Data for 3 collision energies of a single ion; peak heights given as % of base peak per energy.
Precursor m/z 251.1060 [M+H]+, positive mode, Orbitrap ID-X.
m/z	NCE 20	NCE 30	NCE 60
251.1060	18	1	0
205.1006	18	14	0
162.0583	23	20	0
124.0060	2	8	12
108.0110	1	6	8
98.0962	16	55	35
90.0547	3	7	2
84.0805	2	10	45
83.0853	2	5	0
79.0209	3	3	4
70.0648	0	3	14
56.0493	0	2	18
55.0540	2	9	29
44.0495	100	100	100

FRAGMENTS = 205.1006 C8H17N2O2S+; 162.0583 C6H12NO2S+; 124.0060 C2H6NO3S+; 98.0962 C6H12N+; 84.0805 C5H10N+; 70.0648 C4H8N+; 56.0493 C3H6N+; 55.0540 C4H7+
FORMULA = C9H18N2O4S
SMILES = C1CCC(C)N(S(=O)(=O)N(C)CC(=O)O)C1
